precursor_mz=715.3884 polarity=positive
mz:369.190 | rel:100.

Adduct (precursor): [2M+Na]+
So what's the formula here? C18H26N4O3
Top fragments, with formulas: 369.190 C18H26N4NaO3+
MS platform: Bruker timsTOF Pro 2
Energy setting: stepped 20/40/60 eV
CCS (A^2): 258.9
